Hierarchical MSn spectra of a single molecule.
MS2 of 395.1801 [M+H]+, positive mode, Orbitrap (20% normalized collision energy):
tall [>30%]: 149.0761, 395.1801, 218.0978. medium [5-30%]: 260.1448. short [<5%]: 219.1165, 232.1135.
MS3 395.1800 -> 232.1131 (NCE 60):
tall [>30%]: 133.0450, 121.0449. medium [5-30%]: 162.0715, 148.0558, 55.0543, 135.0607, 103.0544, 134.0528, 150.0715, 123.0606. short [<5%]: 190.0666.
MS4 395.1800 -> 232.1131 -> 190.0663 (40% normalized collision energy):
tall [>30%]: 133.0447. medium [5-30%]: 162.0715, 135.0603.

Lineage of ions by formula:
C20H28FN2O3S+ -(C6H13NO2S)-> C14H15FNO+ -(C3H6)-> C11H9FNO+
Q: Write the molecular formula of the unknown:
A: C20H27FN2O3S
Q: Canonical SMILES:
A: O=C(N1CCC(N2CCS(=O)(=O)CC2)CC1)C1(c2cccc(F)c2)CCC1
